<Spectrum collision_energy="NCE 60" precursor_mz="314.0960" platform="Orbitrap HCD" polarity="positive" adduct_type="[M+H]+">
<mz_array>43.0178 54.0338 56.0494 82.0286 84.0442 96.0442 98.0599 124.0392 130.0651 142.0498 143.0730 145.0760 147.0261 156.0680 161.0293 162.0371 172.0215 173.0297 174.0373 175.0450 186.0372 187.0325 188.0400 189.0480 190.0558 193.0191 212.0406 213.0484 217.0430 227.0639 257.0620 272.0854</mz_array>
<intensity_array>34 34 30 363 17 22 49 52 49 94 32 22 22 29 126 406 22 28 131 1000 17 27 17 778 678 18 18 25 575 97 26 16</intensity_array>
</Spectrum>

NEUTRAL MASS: 313.0885
PRECURSOR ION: C16H16N3O2S+
FRAGMENTS: 217.0430 C11H9N2OS+, 190.0558 C10H10N2S+, 189.0480 C10H9N2S+, 175.0450 C10H9NS+, 174.0373 C10H8NS+, 162.0371 C9H8NS+, 161.0293 C9H7NS+, 82.0286 C4H4NO+
FORMULA: C16H15N3O2S
RDBE: 11
GROUPS: amide, pyridine, thiophene
SMILES: Cc1noc(C)c1C(=O)NCc1ccnc(-c2cccs2)c1
